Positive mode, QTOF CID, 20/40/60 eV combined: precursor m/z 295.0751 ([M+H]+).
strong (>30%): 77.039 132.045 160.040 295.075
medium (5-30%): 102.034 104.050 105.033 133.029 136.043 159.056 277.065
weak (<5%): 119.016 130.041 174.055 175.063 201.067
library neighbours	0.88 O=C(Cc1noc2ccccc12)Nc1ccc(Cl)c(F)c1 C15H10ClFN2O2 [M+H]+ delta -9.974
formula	C13H14N2O4S
fragments	160.040 C9H6NO2+; 132.045 C8H6NO+; 77.039 C6H5+
groups	amide; sulfone; benzene ring
smiles	O=C(Cc1noc2ccccc12)NC1CCS(=O)(=O)C1
name	2-(1,2-benzoxazol-3-yl)-N-(1,1-dioxo-1lambda6-thiolan-3-yl)acetamide
